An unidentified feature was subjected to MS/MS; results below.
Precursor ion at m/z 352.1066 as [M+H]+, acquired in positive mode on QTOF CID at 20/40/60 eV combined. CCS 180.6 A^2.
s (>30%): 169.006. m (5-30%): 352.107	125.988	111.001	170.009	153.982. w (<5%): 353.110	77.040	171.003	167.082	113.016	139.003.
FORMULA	C16H18ClN3O4
SMILES	COc1ccc(Cl)cc1C(=O)NCC1CCOC1c1nc(C)no1
